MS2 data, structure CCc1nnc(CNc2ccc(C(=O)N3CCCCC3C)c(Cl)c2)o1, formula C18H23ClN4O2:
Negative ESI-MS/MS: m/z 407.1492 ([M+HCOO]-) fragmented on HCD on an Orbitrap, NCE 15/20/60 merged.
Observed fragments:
- Medium, 5–30 %: 41.9981 [CNO-] 97.0403 [C4H5N2O-] 361.1425 [C18H22ClN4O2-]
- Tall, > 30 %: 44.9977
